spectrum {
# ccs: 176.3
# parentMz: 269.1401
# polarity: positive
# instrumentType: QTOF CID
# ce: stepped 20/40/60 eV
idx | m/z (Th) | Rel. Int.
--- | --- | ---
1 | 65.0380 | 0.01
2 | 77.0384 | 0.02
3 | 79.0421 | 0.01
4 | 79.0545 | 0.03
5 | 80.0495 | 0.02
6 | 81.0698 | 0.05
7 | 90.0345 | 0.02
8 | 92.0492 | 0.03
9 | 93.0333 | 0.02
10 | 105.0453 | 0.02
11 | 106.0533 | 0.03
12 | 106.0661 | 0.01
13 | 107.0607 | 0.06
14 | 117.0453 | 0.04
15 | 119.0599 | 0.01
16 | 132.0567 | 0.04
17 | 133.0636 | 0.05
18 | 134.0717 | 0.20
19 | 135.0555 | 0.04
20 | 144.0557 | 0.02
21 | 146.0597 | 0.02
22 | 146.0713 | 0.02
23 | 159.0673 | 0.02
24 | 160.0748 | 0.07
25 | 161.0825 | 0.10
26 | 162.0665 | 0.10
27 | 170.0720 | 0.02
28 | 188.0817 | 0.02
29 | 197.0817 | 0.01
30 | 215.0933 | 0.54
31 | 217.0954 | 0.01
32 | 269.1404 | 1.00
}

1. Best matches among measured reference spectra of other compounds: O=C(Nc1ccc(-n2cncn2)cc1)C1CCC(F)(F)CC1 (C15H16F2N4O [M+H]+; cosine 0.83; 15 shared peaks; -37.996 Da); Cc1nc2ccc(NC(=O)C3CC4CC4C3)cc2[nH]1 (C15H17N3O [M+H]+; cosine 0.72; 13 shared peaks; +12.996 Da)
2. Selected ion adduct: [M+H]+
3. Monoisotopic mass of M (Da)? 268.1324
4. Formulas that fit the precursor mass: C15H16N4O (+1.5 ppm), C12H17FN4O2 (-2.7 ppm), C13H21N2O2P (-4.6 ppm), C11H24O5S (-6.0 ppm), C14H20O5 (+6.5 ppm); 18 CHNOPSFCl formulas within 10 ppm
5. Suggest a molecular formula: C15H16N4O
6. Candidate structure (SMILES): O=C(Nc1ccc(-n2cncn2)cc1)C1CC=CCC1
